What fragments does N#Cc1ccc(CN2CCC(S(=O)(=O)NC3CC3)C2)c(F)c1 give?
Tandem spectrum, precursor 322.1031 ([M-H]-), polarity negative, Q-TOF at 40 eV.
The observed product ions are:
1) 63.9627  84 O2S-
2) 64.9708  41 HO2S-
3) 100.0193  2 C7H2N-
4) 102.0322  4
5) 120.0120  100 C3H6NO2S-
6) 134.0405  3 C8H5FN-
